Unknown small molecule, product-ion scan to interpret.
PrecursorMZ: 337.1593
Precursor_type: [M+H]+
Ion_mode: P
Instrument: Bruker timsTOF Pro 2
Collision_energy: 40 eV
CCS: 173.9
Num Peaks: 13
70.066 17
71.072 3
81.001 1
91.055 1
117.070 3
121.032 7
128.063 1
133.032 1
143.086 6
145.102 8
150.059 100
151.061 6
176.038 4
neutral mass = 336.1508
precursor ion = C17H25N2O3S+
fragments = 150.059 C5H12NO2S+; 145.102 C11H13+; 143.086 C11H11+; 121.032 C4H9O2S+; 70.066 C4H8N+
diagnostic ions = 70.066 = pyrrolinium (proline/pyrrolidine immonium)
formula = C17H24N2O3S
rdbe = 7
groups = urea; benzene ring; pyrrolidine
smiles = C1(S(C)(=O)=O)CCN(C(=O)NCC2(C)Cc3ccccc3C2)C1
